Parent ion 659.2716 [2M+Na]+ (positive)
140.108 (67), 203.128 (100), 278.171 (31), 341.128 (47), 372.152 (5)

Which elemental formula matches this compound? C17H22N2O2S. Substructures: amide, methoxy, primary amine, benzene ring, piperidine, thiophene. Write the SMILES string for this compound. c1(C)c(C(=O)N2CCC(CN)CC2)sc2ccc(OC)cc12. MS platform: Bruker timsTOF Pro 2. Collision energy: 60 eV. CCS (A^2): 262.9.
